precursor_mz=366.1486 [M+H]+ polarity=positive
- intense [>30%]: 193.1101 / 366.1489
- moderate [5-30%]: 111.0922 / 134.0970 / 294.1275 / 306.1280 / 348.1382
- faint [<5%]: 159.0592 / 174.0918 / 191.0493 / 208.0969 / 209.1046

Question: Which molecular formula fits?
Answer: C17H23N3O4S
Question: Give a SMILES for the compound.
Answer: CCn1cc(S(=O)(=O)N(CCC(=O)O)c2cc(C)cc(C)c2)nc1C
Question: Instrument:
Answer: Bruker timsTOF Pro 2
Question: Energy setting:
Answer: 20 eV
Question: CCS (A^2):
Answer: 183.8
